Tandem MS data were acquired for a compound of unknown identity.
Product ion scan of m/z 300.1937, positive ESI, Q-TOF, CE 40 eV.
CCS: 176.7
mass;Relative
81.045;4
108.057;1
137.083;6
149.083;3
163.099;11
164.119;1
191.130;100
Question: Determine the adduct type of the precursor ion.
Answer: [M+H]+
Question: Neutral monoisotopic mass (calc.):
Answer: 299.1858
Question: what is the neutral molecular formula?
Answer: C15H21N7
Question: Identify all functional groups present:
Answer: aniline nitrogen; pyrrolidine; pyrimidine
Question: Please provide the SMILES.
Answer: CNc1cc(N2CCCC2CNc2ccnc(C)n2)ncn1
